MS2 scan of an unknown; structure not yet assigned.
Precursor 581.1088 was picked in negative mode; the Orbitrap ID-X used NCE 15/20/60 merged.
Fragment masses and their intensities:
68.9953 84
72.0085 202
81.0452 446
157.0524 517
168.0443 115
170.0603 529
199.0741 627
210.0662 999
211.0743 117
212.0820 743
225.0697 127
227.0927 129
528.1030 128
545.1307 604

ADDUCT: [M+Cl]-
PRECURSOR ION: C25H22Cl2F3N6O3-
NEUTRAL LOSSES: ClH (hydrogen chloride) to 545.1307
FORMULA: C25H22ClF3N6O3
RDBE: 16
GROUPS: carboxylic acid, primary amine, benzene ring, pyrazole, pyrimidine, trifluoromethyl, aryl chloride
SMILES: Cc1ccn(-c2cc(Cl)ccc2C(Oc2cc(-c3ccc(CC(N)C(=O)O)cc3)nc(N)n2)C(F)(F)F)n1
NAME: Telotristat
